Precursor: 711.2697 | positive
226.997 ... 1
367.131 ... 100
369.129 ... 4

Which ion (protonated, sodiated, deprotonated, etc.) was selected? [2M+Na]+. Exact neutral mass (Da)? 344.1404. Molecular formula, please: C18H21ClN4O. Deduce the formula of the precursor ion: C36H42Cl2N8NaO2+. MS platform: Bruker timsTOF Pro 2. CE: stepped 20/40/60 eV. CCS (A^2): 277.2.
